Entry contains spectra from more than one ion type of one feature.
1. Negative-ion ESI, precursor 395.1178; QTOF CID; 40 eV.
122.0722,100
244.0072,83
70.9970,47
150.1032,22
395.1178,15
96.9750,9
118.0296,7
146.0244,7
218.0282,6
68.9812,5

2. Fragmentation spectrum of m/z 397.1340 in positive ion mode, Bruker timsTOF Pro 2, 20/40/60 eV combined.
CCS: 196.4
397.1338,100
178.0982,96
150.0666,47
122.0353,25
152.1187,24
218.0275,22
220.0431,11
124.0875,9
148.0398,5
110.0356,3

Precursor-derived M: 396.1251 from 395.1178 as [M-H]-, 396.1267 from 397.1340 as [M+H]+.
formula: C20H20N4O3S
fragments: from the [M+H]+ precursor, 220.0431 C11H10NO2S+; 218.0275 C11H8NO2S+; 178.0982 C9H12N3O+; 152.1187 C8H14N3+; 150.0666 C7H8N3O+
name: 2-[2-(1,3-dioxaindan-5-yl)-1,3-thiazol-4-yl]-N-(5-cyclopropyl-1-ethyl-1H-pyrazol-3-yl)acetamide
smiles: CCn1nc(NC(=O)Cc2csc(-c3ccc4c(c3)OCO4)n2)cc1C1CC1
